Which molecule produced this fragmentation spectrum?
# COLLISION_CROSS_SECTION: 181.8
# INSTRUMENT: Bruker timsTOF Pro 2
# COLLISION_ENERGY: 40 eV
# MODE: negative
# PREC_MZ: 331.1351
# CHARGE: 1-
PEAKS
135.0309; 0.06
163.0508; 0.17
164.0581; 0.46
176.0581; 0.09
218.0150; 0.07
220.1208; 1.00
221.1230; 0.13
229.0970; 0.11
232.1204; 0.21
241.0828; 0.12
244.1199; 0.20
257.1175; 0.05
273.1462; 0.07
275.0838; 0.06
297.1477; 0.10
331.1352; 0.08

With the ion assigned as [M-H]-, the free molecule has mass 331.1351 + 1.0073 = 332.1424.
Candidate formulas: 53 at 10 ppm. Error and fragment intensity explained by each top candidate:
C15H20N6OS +1.3 ppm, 100%
C14H25ClN4OS -4.2 ppm, 98%
C10H20F4N6S +5.3 ppm, 100%
C14H24N2O5S +5.4 ppm, 96%
Fragment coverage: C15H20N6OS equals C10H20F4N6S. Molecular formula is C15H20N6OS (+1.3 ppm, RDBE 9).
The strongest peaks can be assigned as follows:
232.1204 C11H14N5O-, loss of C4H5NS
220.1208 C10H14N5O-, loss of C5H5NS
176.0581 C7H6N5O-, loss of C8H13NS
164.0581 C6H6N5O-, loss of C9H13NS
163.0508 C6H5N5O-, loss of C9H14NS
Likely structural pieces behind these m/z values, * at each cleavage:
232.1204 *CN(C)c1nc2c(cnn2C(C)(C)C)c(=O)[nH]1
220.1208 *N(C)c1nc2c(cnn2C(C)(C)C)c(=O)[nH]1
176.0581 *CN(C)c1nc2c(cnn2*)c(=O)[nH]1
164.0581 *N(C)c1nc2c(cnn2*)c(=O)[nH]1
Confirmed: Cc1ncc(CN(C)c2nc3c(cnn3C(C)(C)C)c(=O)[nH]2)s1 (C15H20N6OS).
